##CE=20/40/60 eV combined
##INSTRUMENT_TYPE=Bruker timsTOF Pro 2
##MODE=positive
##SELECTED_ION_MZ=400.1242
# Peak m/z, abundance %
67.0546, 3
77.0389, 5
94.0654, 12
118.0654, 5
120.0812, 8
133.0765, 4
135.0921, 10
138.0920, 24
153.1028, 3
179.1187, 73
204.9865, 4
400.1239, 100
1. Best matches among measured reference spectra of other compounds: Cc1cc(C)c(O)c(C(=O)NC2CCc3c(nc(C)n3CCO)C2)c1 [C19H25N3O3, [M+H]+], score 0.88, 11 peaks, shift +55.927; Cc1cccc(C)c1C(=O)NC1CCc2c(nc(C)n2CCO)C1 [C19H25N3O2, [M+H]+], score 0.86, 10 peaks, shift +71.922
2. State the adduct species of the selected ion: [M+H]+
3. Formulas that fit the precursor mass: C18H20ClF2N3O3 (+2.0 ppm), C17H23FN3O3PS (-3.1 ppm), C20H27Cl2NOS (-5.3 ppm); 158 CHNOPSFCl formulas within 10 ppm
4. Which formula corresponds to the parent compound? C18H20ClF2N3O3
5. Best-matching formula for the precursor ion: C18H21ClF2N3O3+
6. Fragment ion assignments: 204.9865 C8H4ClF2O2+, 135.0921 C8H11N2+, 120.0812 C8H10N+, 118.0654 C8H8N+, 77.0389 C6H5+
7. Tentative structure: Cc1nc2c(n1CCO)CCC(NC(=O)c1cc(Cl)ccc1OC(F)F)C2
